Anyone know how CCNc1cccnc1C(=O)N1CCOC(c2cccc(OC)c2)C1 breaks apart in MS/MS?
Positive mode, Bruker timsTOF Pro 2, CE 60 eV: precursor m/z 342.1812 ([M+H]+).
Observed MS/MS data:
STRONG (> 30 %): 94.0655,121.0764,131.0607. MEDIUM (5–30 %): 77.0392,78.0347,80.0500,93.0452,93.0576,104.0498,119.0607. WEAK (≤ 5 %): 92.0498,149.0713.
